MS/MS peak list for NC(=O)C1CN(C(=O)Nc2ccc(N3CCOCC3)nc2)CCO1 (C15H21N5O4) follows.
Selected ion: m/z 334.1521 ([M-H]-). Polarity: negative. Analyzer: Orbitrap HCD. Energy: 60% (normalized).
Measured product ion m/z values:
41.9981 (100, CNO-), 61.9879 (9), 66.0345 (6, C4H4N-), 72.0087 (69, C2H2NO2-), 74.0243 (90, C2H4NO2-), 84.0450 (7, C4H6NO-), 86.0244 (7, C3H4NO2-), 93.0453 (8, C5H5N2-), 95.0247 (17, C4H3N2O-), 111.0559 (25, C5H7N2O-), 129.0665 (83, C5H9N2O2-), 178.0981 (12, C9H12N3O-)
